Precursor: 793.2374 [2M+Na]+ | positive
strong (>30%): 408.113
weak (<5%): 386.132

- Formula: C20H17F2N3O3
- MS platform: Bruker timsTOF Pro 2
- CE: 40 eV
- CCS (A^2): 256.2
